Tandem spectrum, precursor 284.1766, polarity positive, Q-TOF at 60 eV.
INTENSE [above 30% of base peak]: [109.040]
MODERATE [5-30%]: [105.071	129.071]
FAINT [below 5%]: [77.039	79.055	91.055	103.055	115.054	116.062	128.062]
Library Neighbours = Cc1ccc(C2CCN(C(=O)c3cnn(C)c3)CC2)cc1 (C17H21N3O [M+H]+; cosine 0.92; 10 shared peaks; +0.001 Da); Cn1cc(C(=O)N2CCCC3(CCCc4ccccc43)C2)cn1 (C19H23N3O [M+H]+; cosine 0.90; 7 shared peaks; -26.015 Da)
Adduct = [M+H]+
Formula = C17H21N3O
Precursor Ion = C17H22N3O+
Fragments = 129.071 C10H9+; 115.054 C9H7+; 109.040 C5H5N2O+; 105.071 C8H9+; 91.055 C7H7+
Diagnostic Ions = 91.055 = benzyl/tropylium; 77.039 = phenyl
Smiles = c1c(C)n[nH]c1C(=O)N1CC(c2ccccc2C)CC1C
